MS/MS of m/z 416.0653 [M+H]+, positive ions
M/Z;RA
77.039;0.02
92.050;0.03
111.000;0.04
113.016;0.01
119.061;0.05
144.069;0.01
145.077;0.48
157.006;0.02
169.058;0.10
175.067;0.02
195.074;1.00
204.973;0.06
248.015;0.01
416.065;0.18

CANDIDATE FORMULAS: C17H16ClF2N3O3S (+2.7 ppm), C15H13ClF3N7S (-3.3 ppm), C12H16ClF6N3O2S (+5.9 ppm), C15H10FN9O3S (-7.5 ppm), C22H16Cl2FNO2 (+9.2 ppm); 259 CHNOPSFCl formulas within 10 ppm
FORMULA: C17H16ClF2N3O3S
GROUPS: methoxy; sulfonamide; benzene ring; imidazole; aryl chloride
SMILES: COc1cc(Cl)ccc1S(=O)(=O)NC(C)c1nc2ccccc2n1C(F)F
INSTRUMENT: Bruker timsTOF Pro 2
COLLISION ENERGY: 20/40/60 eV combined
CCS: 190.1
